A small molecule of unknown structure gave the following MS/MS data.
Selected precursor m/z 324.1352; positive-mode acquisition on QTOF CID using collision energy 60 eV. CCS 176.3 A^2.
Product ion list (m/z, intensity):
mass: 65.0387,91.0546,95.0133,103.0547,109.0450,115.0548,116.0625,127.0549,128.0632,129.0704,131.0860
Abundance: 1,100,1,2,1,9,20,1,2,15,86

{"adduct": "[M+H]+", "neutral_mass": "323.1270", "diagnostic_ions": "91.0546 = benzyl/tropylium", "formula": "C18H17N3O3", "groups": "amide; benzene ring; furan", "name": "N-{[5-(furan-2-yl)-1,2,4-oxadiazol-3-yl]methyl}-1,2,3,4-tetrahydronaphthalene-1-carboxamide", "smiles": "O=C(NCc1noc(-c2ccco2)n1)C1CCCc2ccccc21"}
